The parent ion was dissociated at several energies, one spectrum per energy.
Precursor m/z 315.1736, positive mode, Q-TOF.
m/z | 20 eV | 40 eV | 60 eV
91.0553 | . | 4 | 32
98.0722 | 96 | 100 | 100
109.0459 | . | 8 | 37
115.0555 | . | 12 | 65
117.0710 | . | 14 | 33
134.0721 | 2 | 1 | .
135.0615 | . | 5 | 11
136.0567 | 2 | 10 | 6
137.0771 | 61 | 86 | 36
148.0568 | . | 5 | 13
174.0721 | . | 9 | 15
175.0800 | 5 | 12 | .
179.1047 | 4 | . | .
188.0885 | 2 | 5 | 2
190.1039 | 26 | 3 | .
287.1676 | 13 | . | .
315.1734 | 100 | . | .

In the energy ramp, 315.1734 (C16H20FN6+) starts as the base peak and 98.0722 (C4H8N3+) ends as it.
Fragmented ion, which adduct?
[M+H]+
What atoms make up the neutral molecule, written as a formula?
C16H19FN6
What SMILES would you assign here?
Cc1nc(C)n(Cc2cn(C(C)c3ccc(F)cc3C)nn2)n1
What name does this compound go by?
1-({1-[(1S)-1-(4-fluoro-2-methylphenyl)ethyl]-1H-1,2,3-triazol-4-yl}methyl)-3,5-dimethyl-1H-1,2,4-triazole
